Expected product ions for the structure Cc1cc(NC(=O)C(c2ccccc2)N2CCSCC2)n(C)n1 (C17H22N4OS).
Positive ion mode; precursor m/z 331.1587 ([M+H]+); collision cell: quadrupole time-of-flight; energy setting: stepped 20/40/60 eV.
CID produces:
331.159 27 C17H23N4OS+
228.114 21 C13H14N3O+
200.119 30 C12H14N3+
192.085 100 C11H14NS+
184.088 2 C11H10N3+
164.054 24 C9H10NS+
159.092 4 C10H11N2+
136.022 16
109.011 2
105.071 2
91.055 3 C7H7+
